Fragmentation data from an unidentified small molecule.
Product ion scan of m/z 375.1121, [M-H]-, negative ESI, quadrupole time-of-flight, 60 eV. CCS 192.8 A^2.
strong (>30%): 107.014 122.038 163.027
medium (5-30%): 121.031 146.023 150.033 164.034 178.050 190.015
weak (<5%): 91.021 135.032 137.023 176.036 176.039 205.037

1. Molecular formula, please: C19H21ClN2O4
2. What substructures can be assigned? amide, methoxy, benzene ring, aryl chloride
3. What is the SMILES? COc1ccc(C(=O)NCC(=O)NCc2cc(Cl)ccc2C)cc1OC
